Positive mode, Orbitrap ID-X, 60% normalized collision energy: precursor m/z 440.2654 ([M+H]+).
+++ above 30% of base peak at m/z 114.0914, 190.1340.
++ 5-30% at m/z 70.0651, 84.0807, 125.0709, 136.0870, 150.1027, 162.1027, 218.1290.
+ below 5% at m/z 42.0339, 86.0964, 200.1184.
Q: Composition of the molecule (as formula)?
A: C24H33N5O3
Q: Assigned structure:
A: Cc1cc(C)nc(N2CCCC(C(=O)Nc3ccccc3OCCN3CCOCC3)C2)n1
Q: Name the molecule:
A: EiM08-38574
